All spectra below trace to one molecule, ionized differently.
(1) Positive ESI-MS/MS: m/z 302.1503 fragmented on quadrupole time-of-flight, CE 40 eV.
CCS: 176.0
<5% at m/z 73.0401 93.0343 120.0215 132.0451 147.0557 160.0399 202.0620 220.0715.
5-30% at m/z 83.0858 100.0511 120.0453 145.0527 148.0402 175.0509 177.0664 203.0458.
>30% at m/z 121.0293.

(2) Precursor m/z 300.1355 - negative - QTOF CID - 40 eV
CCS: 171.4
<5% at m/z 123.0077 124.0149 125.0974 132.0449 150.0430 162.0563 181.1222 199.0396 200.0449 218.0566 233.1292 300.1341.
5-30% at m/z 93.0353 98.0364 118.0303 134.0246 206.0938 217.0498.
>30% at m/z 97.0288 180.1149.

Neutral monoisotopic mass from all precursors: 301.1430 from 302.1503 as [M+H]+, 301.1428 from 300.1355 as [M-H]-.
Best-fit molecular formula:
C16H19N3O3
Which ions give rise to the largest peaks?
from the [M-H]- precursor, 217.0498 C10H7N3O3-, 206.0938 C10H12N3O2-, 180.1149 C9H14N3O-, 98.0364 C3H4N3O-, 93.0353 C6H5O-
Give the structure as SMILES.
O=C(Cc1noc(-c2ccccc2O)n1)NC1CCCCC1
